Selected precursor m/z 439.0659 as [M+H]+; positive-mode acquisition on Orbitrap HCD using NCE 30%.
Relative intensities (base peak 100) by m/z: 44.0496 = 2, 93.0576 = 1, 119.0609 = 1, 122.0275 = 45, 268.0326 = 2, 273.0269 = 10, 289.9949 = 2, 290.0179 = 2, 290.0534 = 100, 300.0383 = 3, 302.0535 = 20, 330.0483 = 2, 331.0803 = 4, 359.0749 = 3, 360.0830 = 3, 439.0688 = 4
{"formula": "C18H19ClN4O3S2", "groups": "amide; sulfonamide; benzene ring; pyridine; thiazole; aryl chloride", "smiles": "Cc1cc(Cl)cc2sc(N(Cc3ccccn3)C(=O)CN(C)S(C)(=O)=O)nc12"}
